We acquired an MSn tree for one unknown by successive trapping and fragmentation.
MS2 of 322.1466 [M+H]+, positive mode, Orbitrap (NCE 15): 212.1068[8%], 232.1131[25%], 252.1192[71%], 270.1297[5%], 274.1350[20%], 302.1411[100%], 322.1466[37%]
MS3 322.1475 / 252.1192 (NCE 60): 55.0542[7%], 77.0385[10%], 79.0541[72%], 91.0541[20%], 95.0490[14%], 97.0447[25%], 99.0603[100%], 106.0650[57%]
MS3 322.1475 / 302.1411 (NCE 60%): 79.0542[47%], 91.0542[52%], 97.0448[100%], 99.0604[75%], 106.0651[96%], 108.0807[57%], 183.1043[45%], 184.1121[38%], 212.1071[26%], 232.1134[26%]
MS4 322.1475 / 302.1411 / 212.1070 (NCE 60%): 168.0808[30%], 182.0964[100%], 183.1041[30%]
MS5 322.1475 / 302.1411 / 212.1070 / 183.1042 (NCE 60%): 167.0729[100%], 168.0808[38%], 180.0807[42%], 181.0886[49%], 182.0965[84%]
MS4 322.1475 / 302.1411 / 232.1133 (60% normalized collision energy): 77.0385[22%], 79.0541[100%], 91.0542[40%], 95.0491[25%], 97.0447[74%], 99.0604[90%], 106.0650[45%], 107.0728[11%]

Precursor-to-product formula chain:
C15H18F2N5O+, minus CH2N4 gives C14H16F2NO+
C15H18F2N5O+, minus FH gives C15H17FN5O+, minus CH3FN4 gives C14H14NO+, minus CHO gives C13H13N+
C15H18F2N5O+, minus FH gives C15H17FN5O+, minus CH2N4 gives C14H15FNO+
{"formula": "C15H17F2N5O", "smiles": "O=C(Nc1cccc(Cc2nn[nH]n2)c1)C1CCCC(F)(F)C1", "name": "3,3-difluoro-N-{3-[(2H-1,2,3,4-tetrazol-5-yl)methyl]phenyl}cyclohexane-1-carboxamide"}
